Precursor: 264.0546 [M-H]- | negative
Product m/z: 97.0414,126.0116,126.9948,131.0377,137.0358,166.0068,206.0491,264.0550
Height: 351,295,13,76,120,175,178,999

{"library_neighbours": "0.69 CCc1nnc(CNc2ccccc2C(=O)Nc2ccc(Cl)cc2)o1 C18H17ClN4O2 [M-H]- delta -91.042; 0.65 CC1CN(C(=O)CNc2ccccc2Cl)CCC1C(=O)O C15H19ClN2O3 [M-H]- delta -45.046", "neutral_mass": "265.0618", "formula": "C12H12ClN3O2", "fragments": "206.0491 C10H9ClN3-, 166.0068 C8H5ClNO-, 137.0358 C6H5N2O2-, 126.0116 C6H5ClN-, 97.0414 C4H5N2O-", "smiles": "Cn1cc(OCC(=O)Nc2cccc(Cl)c2)cn1", "instrument": "Bruker timsTOF Pro 2", "collision_energy": "20 eV", "ccs": "161.3"}
